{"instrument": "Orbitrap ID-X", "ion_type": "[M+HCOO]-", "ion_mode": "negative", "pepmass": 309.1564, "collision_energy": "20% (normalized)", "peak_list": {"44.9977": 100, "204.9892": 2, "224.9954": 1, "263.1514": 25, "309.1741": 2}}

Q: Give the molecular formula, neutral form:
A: C13H20N4O2
Q: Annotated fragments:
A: 263.1514 C13H19N4O2-
Q: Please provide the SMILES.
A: CN(C)C(=O)Cn1cc(NC(=O)C2CC2(C)C)cn1
